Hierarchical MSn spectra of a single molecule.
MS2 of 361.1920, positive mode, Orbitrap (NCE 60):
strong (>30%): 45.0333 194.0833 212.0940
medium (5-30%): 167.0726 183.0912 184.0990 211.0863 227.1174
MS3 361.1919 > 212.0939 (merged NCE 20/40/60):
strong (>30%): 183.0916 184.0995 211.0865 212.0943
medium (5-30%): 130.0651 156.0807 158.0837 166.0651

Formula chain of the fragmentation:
C20H26FN2O3+ -(C7H14FO2)-> C13H12N2O+
Determine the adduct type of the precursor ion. [M+H]+
Formula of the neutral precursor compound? C20H25FN2O3
Tentative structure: CNc1ccc(C=Cc2ccc(OCCOCCOCCF)nc2)cc1
Common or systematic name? Flobetapir
